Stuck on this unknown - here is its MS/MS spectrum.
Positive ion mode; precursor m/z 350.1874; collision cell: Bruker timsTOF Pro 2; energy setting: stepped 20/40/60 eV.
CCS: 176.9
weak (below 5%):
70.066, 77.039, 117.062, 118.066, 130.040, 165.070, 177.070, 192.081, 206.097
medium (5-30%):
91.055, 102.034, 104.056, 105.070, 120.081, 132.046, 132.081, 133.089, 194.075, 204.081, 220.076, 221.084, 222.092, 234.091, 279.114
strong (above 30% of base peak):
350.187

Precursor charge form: [M+H]+. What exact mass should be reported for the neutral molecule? 349.1790. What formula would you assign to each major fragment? 234.091 C16H12NO+, 222.092 C15H12NO+, 204.081 C15H10N+, 132.046 C8H6NO+, 102.034 C7H4N+. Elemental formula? C21H23N3O2. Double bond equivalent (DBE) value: 12. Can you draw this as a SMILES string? N#Cc1ccc(OCC(=O)NCc2cccc(CN3CCCC3)c2)cc1.
